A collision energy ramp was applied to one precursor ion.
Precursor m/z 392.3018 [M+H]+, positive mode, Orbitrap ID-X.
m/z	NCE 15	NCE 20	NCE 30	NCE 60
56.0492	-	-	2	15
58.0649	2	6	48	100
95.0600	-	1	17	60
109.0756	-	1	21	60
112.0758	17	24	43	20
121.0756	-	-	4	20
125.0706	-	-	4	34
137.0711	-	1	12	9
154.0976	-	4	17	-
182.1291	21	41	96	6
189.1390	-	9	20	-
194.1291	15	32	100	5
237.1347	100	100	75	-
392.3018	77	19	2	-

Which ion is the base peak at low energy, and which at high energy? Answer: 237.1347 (C11H17N4O2+) and 58.0649 (C3H8N+), respectively.
1. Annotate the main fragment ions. 237.1347 C11H17N4O2+, 194.1291 C10H16N3O+, 189.1390 C12H17N2+, 182.1291 C9H16N3O+, 154.0976 C7H12N3O+, 137.0711 C7H9N2O+, 125.0706 C6H9N2O+, 121.0756 C7H9N2+
2. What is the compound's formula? C21H37N5O2
3. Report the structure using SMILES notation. N(CC1OCCN(C)C1c1cnn(C)c1)C(=O)NC1CCC(CC)(CC)CC1
